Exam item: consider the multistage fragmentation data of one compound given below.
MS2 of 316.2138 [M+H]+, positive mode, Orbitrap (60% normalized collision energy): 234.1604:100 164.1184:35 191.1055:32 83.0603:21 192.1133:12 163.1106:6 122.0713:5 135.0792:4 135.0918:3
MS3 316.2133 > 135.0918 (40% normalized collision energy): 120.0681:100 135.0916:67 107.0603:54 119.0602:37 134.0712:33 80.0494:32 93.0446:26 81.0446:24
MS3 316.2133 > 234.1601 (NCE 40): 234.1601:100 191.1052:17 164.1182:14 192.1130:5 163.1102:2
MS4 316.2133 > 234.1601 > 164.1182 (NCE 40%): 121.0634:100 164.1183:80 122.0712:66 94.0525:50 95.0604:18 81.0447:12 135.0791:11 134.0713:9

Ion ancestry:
C17H26N5O+ -(C9H15N3O)-> C8H11N2+
C17H26N5O+ -(C4H6N2)-> C13H20N3O+ -(C4H6O)-> C9H14N3+
Predicted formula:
C17H25N5O
What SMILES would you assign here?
CC(C)Cc1cc(N2CCC(O)(c3nccn3C)CC2)ncn1
